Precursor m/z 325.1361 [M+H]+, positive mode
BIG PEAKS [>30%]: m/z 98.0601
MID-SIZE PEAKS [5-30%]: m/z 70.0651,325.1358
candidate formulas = C11H24N4O3S2 (-0.5 ppm), C16H18F2N2O3 (+0.8 ppm), C13H19F3N2O4 (-2.7 ppm), C17H25O2PS (-7.6 ppm), C14H17F5N2O (+8.4 ppm); 50 CHNOPSFCl formulas within 10 ppm
formula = C16H18F2N2O3
precursor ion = C16H19F2N2O3+
groups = amide, lactam, benzene ring, morpholine, aryl fluoride
smiles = C1CC(C(=O)N2CCOC(c3ccc(F)c(F)c3)C2)N(C)C1=O
instrument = Bruker timsTOF Pro 2
collision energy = stepped 20/40/60 eV
ccs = 178.4
